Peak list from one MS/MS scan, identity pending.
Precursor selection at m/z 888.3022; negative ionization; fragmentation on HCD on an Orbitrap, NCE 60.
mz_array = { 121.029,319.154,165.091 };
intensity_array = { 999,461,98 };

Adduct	[M+Cl]-
Precursor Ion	C47H51ClNO14-
Fragments	319.154 C18H23O5-; 121.029 C7H5O2-
Formula	C47H51NO14
Smiles	CC(=O)OC1C(=O)C2(C)C(O)CC3OCC3(OC(C)=O)C2C(OC(=O)c2ccccc2)C2(O)CC(OC(=O)C(O)C(NC(=O)c3ccccc3)c3ccccc3)C(C)=C1C2(C)C
Main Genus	Taxus
